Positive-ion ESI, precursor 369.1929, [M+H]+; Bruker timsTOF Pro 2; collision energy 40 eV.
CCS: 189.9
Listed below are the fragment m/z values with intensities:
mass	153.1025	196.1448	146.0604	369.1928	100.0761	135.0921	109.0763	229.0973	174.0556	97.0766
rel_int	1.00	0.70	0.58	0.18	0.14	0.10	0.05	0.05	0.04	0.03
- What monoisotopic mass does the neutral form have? 368.1848
- What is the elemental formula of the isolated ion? C20H25N4O3+
- What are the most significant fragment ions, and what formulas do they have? 196.1448 C10H18N3O+; 153.1025 C8H13N2O+; 146.0604 C9H8NO+
- Determine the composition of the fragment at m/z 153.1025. C8H13N2O+
- Loss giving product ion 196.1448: C10H7NO2
- Key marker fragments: 100.0761 = methylene-morpholinium
- Suggest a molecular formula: C20H24N4O3
- Sum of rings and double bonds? 11
- Functional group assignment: amide, lactam, benzene ring, morpholine, pyrazole
- Canonical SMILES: Cc1cc(C)n(CC2CN(C(=O)Cc3ccc4c(c3)NC(=O)C4)CCO2)n1
